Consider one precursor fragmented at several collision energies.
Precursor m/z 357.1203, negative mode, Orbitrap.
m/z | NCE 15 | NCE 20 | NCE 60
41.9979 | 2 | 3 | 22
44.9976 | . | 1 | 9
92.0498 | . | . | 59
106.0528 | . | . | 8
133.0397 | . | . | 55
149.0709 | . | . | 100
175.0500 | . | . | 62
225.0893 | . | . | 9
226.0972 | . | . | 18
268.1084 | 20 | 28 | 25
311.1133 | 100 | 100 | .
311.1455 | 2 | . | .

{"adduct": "[M+HCOO]-", "formula": "C16H16N4O3", "smiles": "CC(=O)Nc1ccc(NC(=O)c2ccc(NC(N)=O)cc2)cc1"}
